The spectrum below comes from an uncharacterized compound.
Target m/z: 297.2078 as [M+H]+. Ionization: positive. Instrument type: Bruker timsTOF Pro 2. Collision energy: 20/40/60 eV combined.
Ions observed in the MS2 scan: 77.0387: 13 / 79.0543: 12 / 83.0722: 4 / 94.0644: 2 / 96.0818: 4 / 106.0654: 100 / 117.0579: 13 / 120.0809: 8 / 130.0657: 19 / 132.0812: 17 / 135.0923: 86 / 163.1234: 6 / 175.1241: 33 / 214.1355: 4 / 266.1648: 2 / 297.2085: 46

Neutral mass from [M+H]+: 297.2078 - 1.0073 = 296.2005 Da.
Within 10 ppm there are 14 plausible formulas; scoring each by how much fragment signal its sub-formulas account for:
C18H24N4 +1.4 ppm, 98%
C15H25FN4O -2.4 ppm, 91%
C17H29ClN2 -4.7 ppm, 72%
C15H28N4S -9.9 ppm, 90%
The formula C18H24N4 best accounts for the observed fragments, at +1.4 ppm and RDBE 9.
Peak-by-peak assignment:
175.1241 C11H15N2+, loss of C7H10N2
135.0923 C8H11N2+, loss of C10H14N2
132.0812 C9H10N+, loss of C9H15N3
130.0657 C9H8N+, loss of C9H17N3
117.0579 C8H7N+, loss of C10H18N3
106.0654 C7H8N+, loss of C11H17N3
77.0387 C6H5+, loss of C12H20N4
Solution: {[(2R,3S)-1-methyl-2-(pyridin-3-yl)pyrrolidin-3-yl]methyl}[(5-methylpyridin-2-yl)methyl]amine (C18H24N4), SMILES Cc1ccc(CNCC2CCN(C)C2c2cccnc2)nc1.
